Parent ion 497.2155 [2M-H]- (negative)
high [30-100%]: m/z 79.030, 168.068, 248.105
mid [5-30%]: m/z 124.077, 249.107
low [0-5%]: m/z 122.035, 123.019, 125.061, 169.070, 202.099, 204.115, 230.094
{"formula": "C12H15N3O3", "fragments": "248.105 C12H14N3O3-; 204.115 C11H14N3O-; 168.068 C8H10NO3-; 124.077 C7H10NO-; 79.030 C4H3N2-", "groups": "carboxylic acid, amide", "smiles": "O=C(NC1CCC(C(=O)O)CC1)c1ccnnc1", "instrument": "Bruker timsTOF Pro 2", "collision_energy": "60 eV", "ccs": "217.7"}
